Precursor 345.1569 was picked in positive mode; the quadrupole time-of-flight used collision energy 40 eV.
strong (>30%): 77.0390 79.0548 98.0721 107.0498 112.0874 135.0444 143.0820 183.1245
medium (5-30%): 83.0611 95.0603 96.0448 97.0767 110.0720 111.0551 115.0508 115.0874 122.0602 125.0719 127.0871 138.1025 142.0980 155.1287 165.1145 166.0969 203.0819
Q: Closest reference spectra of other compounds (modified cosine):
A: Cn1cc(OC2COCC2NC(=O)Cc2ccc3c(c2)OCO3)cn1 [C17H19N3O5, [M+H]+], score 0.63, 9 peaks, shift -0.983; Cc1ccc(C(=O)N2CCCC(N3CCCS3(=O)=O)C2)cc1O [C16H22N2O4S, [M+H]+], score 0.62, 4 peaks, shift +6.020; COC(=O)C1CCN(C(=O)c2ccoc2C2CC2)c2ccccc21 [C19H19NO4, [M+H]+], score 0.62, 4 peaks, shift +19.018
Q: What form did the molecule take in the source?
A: [M+H]+
Q: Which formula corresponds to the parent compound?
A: C17H20N4O4
Q: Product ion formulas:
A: 183.1245 C8H15N4O+; 107.0498 C7H7O+; 79.0548 C6H7+
Q: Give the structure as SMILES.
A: CCN1CCN(CCc2noc(C3CC3c3ccco3)n2)C(=O)C1=O
